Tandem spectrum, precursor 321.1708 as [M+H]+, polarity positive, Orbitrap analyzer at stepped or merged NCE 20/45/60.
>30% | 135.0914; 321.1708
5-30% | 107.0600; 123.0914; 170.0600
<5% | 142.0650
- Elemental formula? C19H20N4O
- Structural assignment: O=C(NCc1cnn2c1CCCC2)c1ccc(-n2cccc2)cc1
